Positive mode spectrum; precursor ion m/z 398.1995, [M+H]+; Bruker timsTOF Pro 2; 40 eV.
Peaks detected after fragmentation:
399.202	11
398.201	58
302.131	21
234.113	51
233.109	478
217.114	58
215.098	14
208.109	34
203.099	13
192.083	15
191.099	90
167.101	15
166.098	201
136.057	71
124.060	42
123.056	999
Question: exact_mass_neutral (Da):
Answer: 397.1914
Question: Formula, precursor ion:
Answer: C21H25FN5O2+
Question: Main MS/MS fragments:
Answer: 233.109 C13H14FN2O+; 217.114 C13H14FN2+; 191.099 C11H12FN2+
Question: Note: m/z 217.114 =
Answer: C13H14FN2+
Question: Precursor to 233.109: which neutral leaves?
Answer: C8H11N3O
Question: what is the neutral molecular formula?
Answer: C21H24FN5O2
Question: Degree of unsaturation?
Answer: 12
Question: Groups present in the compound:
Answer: amide, benzene ring, morpholine, pyrazole, aryl fluoride
Question: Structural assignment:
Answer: Cc1cc(C(=O)N2CCOCC2c2c(C)nn(-c3ccccc3F)c2C)n(C)n1
